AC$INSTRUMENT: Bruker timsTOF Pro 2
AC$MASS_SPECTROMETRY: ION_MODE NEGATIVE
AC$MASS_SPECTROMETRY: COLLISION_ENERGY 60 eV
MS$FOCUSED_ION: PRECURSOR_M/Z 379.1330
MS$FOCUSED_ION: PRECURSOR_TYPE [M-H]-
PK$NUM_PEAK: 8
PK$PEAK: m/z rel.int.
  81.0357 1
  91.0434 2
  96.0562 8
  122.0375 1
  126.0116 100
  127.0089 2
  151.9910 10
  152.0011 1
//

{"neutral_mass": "380.1404", "precursor_ion": "C21H20ClN4O-", "fragments": "151.9910 C7H3ClNO-; 126.0116 C6H5ClN-; 96.0562 C4H6N3-", "formula": "C21H21ClN4O", "rdbe": "13", "groups": "amide; benzene ring; pyridine; pyrazole; aryl chloride", "smiles": "Cc1cnn(C2CCCc3ccccc32)c1NC(=O)Cc1ccc(Cl)cn1"}
